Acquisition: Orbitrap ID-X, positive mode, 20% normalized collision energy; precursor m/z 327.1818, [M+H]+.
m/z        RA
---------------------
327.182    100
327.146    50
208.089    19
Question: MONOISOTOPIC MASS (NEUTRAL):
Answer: 326.1743
Question: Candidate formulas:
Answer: C18H22N4O2 (+0.8 ppm), C18H30OS2 (+2.2 ppm), C12H28Cl2N6 (-2.2 ppm), C13H22F4N4O (+4.7 ppm), C17H26O6 (+4.9 ppm); 17 CHNOPSFCl formulas within 5 ppm
Question: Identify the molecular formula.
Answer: C18H22N4O2
Question: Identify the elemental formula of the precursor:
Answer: C18H23N4O2+
Question: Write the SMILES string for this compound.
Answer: Cc1ccc(C)n1CCC(=O)Nc1ccc2c(c1)nc(CO)n2C
